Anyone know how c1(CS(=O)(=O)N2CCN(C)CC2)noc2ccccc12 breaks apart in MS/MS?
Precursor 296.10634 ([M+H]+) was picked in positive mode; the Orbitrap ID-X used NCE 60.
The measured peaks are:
m/z  rel. int.
44.04933  27
56.04926  30
58.06488  999
70.06485  49
77.03828  34
95.04890  132
99.09145  54
100.09927  39
101.10709  312
104.04924  64
105.03333  24
105.04452  25
120.04430  63
130.03987  25
150.05495  55
